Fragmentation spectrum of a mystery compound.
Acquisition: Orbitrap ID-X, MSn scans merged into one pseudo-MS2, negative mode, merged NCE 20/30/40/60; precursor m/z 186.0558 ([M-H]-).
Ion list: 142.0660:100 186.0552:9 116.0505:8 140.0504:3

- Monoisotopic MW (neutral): 187.0633
- Ion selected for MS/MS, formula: C11H8NO2-
- Annotated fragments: 142.0660 C10H8N-; 116.0505 C8H6N-
- Any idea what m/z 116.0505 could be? C8H6N-
- Can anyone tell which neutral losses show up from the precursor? CO2 (carbon dioxide) to 142.0660
- Molecular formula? C11H9NO2
- How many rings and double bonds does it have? 8
- Class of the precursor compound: Organoheterocyclic compounds > Indoles and derivatives
- Which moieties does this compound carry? carboxylic acid; benzene ring; indole
- Proposed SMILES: C(=Cc1c[nH]c2ccccc12)C(=O)O
- Best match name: 3-Indoleacrylic acid
